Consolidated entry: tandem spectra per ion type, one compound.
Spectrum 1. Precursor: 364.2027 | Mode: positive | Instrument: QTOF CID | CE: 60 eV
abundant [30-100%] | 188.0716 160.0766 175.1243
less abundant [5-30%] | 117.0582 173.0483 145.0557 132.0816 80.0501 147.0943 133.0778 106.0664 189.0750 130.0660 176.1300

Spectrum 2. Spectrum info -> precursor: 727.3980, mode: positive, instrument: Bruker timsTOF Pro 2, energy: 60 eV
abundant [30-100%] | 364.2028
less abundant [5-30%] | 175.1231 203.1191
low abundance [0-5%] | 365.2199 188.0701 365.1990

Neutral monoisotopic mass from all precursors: 363.1954 from 364.2027 as [M+H]+; 363.1954 from 727.3980 as [2M+H]+.
FORMULA	C22H25N3O2
FRAGMENTS	from the [2M+H]+ precursor, 364.2028 C22H26N3O2+; 203.1191 C12H15N2O+; 188.0701 C11H10NO2+; 175.1231 C11H15N2+
SMILES	C1CCCCC(c2ccncc2)N1C(=O)c1ccc2c(c1)C(C)(C)C(=O)N2
